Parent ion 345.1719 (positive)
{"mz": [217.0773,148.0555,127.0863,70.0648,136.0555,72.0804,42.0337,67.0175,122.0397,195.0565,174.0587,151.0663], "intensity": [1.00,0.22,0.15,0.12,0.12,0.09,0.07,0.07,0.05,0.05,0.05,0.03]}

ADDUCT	[M+H]+
NEUTRAL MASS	344.1649
CANDIDATE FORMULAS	C18H21FN4O2 (-0.7 ppm), C10H23ClF2N8O (-1.5 ppm), C21H20N4O (+2.7 ppm); 27 CHNOPSFCl formulas within 5 ppm
FORMULA	C18H21FN4O2
PRECURSOR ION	C18H22FN4O2+
FRAGMENTS	217.0773 C12H10FN2O+; 174.0587 C10H7FN2+; 127.0863 C6H11N2O+; 72.0804 C4H10N+; 70.0648 C4H8N+; 67.0175 C4H3O+; 42.0337 C2H4N+
SMILES	C1C(C)N(C)C(=O)CN1C(=O)c1c(C)nn(-c2ccc(F)cc2)c1C
INSTRUMENT	Orbitrap ID-X
COLLISION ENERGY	NCE 60
